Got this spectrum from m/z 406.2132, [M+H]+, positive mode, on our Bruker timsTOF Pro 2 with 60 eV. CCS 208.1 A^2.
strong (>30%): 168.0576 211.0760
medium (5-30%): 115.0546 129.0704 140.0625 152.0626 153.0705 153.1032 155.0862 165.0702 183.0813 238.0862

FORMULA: C24H27N3O3
SMILES: COc1ccc(C(=O)N2CCOCC2c2c(C)nn(C)c2C)cc1-c1ccccc1
